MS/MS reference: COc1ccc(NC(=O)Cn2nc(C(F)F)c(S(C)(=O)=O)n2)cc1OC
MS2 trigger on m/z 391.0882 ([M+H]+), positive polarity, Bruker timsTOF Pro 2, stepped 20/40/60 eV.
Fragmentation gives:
<mzs>110.061 138.055 148.040 153.077 163.063 166.087 373.078 391.089</mzs>
<intensities>38 100 25 88 43 18 45 67</intensities>
<label>"" "C7H8NO2+" "C8H6NO2+" "" "" "C9H12NO2+" "C14H15F2N4O4S+" "C14H17F2N4O5S+"</label>
